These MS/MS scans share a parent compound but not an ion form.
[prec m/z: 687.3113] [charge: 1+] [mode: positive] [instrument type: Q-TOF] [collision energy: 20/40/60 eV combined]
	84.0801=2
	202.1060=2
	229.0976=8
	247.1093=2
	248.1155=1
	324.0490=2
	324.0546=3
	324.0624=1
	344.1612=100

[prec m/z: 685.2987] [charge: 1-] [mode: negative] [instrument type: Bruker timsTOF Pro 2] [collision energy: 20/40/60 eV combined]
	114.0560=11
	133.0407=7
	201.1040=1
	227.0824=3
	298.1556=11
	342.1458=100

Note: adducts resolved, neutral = 343.1520 from 687.3113 as [2M+H]+, 343.1530 from 685.2987 as [2M-H]-.
1. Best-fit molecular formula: C18H21N3O4
2. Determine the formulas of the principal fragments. from the [2M+H]+ precursor, 344.1612 C18H22N3O4+, 229.0976 C13H13N2O2+
3. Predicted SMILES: O=C(O)C1CCCN1C(=O)C1CCN(c2nc3ccccc3o2)CC1
